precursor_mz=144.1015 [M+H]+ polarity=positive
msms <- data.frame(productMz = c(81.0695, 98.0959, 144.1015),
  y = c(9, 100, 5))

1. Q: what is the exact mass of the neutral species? 143.0946
2. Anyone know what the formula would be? C7H13NO2
3. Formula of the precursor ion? C7H14NO2+
4. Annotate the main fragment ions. 98.0959 C6H12N+; 81.0695 C6H9+
5. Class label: Organic acids and derivatives / Carboxylic acids and derivatives
6. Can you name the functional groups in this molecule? carboxylic acid; primary amine
7. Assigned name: Cyclopentylglycine
8. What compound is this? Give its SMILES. NC(C(=O)O)C1CCCC1
9. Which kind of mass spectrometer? Orbitrap ID-X
10. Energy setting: NCE 20
